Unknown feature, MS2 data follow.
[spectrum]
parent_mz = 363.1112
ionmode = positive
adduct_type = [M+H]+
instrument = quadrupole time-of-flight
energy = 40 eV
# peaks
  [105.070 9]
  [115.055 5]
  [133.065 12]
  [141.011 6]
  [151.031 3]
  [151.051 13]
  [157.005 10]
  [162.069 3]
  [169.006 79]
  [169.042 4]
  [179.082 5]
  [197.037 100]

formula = C18H19ClN2O4
smiles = CCOC(=O)c1ccc(NCc2cc(Cl)c3c(c2)OCCCO3)nc1
